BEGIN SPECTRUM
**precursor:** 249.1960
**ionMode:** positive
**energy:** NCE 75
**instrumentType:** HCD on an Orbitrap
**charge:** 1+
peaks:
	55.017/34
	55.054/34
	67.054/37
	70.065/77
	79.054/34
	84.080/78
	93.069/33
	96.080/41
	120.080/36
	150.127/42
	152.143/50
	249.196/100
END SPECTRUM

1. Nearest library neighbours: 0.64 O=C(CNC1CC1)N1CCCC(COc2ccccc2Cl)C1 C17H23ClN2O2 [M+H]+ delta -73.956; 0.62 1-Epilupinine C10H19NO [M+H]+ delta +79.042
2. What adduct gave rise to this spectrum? [M+H]+
3. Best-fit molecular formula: C15H24N2O
4. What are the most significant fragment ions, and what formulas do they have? 152.143 C10H18N+, 150.127 C10H16N+, 120.080 C8H10N+, 96.080 C6H10N+, 84.080 C5H10N+, 70.065 C4H8N+, 67.054 C5H7+, 55.017 C3H3O+
5. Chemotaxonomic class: Matrine alkaloids
6. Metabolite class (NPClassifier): Alkaloids > Lysine alkaloids
7. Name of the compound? Sophoridine
8. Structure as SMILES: C12CCCC(=O)N1CC1CCCN3CCCC2C13
9. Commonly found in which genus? Sophora
